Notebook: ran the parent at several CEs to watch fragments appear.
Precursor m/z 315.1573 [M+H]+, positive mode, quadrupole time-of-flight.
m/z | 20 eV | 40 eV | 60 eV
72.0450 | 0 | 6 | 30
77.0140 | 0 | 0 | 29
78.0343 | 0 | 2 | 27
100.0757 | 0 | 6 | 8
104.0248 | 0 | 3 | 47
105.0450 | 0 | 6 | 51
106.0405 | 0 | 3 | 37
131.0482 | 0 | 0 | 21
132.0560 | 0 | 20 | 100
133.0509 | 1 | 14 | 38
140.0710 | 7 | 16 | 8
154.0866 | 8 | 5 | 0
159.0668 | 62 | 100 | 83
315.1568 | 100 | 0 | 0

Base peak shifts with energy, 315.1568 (C15H19N6O2+) first, then 132.0560 (C7H6N3+) at the top of the ramp.
Q: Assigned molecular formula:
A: C15H18N6O2
Q: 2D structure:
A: CN(C)C(=O)C1CC(=O)N(C2CN(c3cnc(C#N)cn3)C2)C1
